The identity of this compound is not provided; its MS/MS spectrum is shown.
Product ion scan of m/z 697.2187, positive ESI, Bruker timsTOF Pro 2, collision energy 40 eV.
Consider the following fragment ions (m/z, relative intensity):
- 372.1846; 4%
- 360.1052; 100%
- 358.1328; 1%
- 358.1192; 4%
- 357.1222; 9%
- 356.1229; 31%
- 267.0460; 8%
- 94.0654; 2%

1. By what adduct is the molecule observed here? [2M+Na]+
2. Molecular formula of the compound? C15H14F3N5O
3. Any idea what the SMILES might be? CN(Cc1cccn1C)C(=O)c1cc2nccc(C(F)(F)F)n2n1
